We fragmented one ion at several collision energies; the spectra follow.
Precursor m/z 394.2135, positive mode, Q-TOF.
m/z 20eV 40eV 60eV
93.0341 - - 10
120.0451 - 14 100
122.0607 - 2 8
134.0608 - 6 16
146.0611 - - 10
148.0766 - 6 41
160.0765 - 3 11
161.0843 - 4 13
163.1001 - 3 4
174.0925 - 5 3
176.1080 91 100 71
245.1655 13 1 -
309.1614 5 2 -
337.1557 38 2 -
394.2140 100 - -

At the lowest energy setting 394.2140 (C23H28N3O3+) is the base peak; at the highest, 120.0451 (C7H6NO+) is.
Q: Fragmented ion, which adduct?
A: [M+H]+
Q: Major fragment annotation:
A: 337.1557 C20H21N2O3+, 176.1080 C11H14NO+, 161.0843 C10H11NO+, 160.0765 C10H10NO+, 148.0766 C9H10NO+, 146.0611 C9H8NO+, 134.0608 C8H8NO+, 120.0451 C7H6NO+
Q: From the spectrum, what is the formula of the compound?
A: C23H27N3O3
Q: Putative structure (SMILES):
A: C1(C)(C)CN(CC(=O)NCc2cccc(C(=O)NC3CC3)c2)c2ccccc2O1
